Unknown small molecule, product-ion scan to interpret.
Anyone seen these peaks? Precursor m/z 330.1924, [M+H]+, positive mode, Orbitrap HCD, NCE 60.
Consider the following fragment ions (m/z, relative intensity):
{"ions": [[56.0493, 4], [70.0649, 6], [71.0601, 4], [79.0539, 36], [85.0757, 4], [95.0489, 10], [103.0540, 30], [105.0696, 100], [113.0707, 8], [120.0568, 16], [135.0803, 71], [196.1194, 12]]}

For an [M+H]+ ion, the uncharged species has mass 330.1924 - 1.0073 = 329.1851 Da.
My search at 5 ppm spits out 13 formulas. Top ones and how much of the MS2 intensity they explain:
C17H23N5O2 -0.2 ppm, 100%
C12H24ClN9 +2.4 ppm, 94%
C14H24FN5O3 -3.6 ppm, 100%
Tie-break: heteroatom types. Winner C17H23N5O2 (-0.2 ppm, RDBE 9); runner-up C14H24FN5O3 needs more element kinds.
Interpreting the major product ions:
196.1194 C8H14N5O+, loss of C9H10O
135.0803 C9H11O+, loss of C8H13N5O
120.0568 C8H8O+, loss of C9H16N5O
113.0707 C5H9N2O+, loss of C12H15N3O
105.0696 C8H9+, loss of C9H15N5O2
103.0540 C8H7+, loss of C9H17N5O2
95.0489 C6H7O+, loss of C11H17N5O
79.0539 C6H7+, loss of C11H17N5O2
70.0649 C4H8N+, loss of C13H16N4O2
Putative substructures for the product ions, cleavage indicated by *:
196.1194 *N1CCN(C(=O)c2cnnn2C)CC1
135.0803 *C(C)c1cccc(OC)c1
113.0707 *C(=O)N1CCN(*)CC1
105.0696 *c1cccc(C(*)C)c1
Result: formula C17H23N5O2, SMILES COc1cccc(C(C)N2CCN(C(=O)c3cnnn3C)CC2)c1
